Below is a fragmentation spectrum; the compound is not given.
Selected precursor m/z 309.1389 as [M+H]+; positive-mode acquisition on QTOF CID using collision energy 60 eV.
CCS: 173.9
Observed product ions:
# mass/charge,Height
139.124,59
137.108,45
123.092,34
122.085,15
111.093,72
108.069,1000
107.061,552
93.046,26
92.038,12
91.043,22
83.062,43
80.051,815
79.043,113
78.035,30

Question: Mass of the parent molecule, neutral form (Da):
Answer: 308.1307
Question: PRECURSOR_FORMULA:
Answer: C14H21N4O2S+
Question: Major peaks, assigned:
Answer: 108.069 C6H8N2+; 107.061 C6H7N2+; 80.051 C5H6N+
Question: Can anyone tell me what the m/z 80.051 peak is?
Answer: C5H6N+
Question: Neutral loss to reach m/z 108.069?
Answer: C8H13N2O2S
Question: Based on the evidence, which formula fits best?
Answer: C14H20N4O2S
Question: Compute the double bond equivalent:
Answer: 7
Question: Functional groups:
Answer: sulfonamide; pyridine; pyrazole
Question: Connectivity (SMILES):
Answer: CCc1nn(C)c(CC)c1S(=O)(=O)Nc1cnccc1C
